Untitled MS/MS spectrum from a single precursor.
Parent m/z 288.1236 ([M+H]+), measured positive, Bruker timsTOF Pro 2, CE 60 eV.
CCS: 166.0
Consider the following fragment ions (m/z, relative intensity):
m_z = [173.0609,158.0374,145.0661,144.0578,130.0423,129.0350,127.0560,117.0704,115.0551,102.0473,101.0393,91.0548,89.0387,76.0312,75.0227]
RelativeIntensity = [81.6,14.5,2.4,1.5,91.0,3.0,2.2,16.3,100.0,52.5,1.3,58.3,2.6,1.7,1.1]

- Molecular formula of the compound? C16H17NO4
- Molecular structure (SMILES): CCc1ccc2occ(C(=O)NC3CC(C)OC3=O)c2c1
